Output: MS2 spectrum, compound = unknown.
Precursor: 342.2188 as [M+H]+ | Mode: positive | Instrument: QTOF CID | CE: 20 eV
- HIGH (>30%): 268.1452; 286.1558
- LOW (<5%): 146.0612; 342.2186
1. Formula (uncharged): C20H27N3O2
2. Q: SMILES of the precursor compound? CN(Cc1ccncc1)C(=O)NCc1cccc(COC(C)(C)C)c1
